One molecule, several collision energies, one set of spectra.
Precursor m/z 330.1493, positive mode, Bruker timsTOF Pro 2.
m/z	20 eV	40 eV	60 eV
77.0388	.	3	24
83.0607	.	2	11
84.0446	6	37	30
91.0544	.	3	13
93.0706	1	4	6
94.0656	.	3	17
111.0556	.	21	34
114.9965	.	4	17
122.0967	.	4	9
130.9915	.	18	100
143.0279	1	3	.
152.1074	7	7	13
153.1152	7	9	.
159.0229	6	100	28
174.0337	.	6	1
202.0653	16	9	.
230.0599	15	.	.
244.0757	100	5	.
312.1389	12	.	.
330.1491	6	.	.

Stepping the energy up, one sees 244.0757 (C9H14N3O3S+) lose its lead to 130.9915 (C3H3N2O2S+).
Anyone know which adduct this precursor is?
[M+H]+
Candidate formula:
C14H23N3O4S
Propose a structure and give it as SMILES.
CCn1nccc1S(=O)(=O)N1CCOCC1C1CCCC1O
